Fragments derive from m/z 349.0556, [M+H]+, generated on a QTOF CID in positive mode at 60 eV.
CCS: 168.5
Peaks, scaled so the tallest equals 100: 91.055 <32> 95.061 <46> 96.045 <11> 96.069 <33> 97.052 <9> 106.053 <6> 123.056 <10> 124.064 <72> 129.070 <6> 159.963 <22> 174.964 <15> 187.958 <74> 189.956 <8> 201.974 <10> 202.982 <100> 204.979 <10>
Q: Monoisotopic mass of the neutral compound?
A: 348.0473
Q: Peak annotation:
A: 202.982 C6H8BrN2O+; 187.958 C5H5BrN2O+; 124.064 C6H8N2O+
Q: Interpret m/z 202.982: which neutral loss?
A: C10H10O
Q: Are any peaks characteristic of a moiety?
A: 91.055 = benzyl/tropylium
Q: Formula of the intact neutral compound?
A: C16H17BrN2O2
Q: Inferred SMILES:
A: Cn1cc(NC(=O)CCCc2ccccc2)cc(Br)c1=O
